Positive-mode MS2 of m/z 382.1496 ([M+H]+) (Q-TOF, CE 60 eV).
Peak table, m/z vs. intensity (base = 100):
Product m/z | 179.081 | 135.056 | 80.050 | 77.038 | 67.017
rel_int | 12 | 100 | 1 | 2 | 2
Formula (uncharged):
C17H18F3N5O2
What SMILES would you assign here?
CC1Cc2c(C(=O)N3CCc4nc(C(F)(F)F)ncc4C3)n[nH]c2C(C)O1
